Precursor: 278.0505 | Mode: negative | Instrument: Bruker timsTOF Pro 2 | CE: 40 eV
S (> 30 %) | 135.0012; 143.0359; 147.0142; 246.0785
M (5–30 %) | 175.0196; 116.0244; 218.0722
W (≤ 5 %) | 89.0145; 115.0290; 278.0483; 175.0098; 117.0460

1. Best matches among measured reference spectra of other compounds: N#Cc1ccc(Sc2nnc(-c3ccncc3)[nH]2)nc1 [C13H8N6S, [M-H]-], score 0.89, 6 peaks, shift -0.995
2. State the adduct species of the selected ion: [M-H]-
3. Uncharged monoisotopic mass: 279.0579
4. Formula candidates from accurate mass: C14H9N5S (-0.3 ppm), C6H8ClF2N9 (+6.6 ppm), C6H16ClFN3O4P (+9.6 ppm); 38 CHNOPSFCl formulas within 10 ppm
5. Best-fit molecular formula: C14H9N5S
6. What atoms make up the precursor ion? C14H8N5S-
7. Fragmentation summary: 175.0196 C8H5N3S-; 135.0012 C6H3N2S-
8. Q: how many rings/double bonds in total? 13
9. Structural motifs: nitrile, benzene ring, pyridine
10. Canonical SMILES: N#Cc1ccc(Sc2nnc(-c3ccccc3)[nH]2)nc1
